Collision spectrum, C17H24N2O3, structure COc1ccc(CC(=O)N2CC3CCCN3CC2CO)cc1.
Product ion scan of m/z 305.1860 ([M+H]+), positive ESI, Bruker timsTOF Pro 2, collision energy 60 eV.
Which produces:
70.0653 35
77.0387 197
78.0465 139
82.0655 40
84.0809 120
91.0548 169
96.0811 128
106.0421 41
108.0812 28
110.0970 84
111.0923 33
121.0653 999
122.0969 28
124.0996 35
155.1187 42
157.1339 74
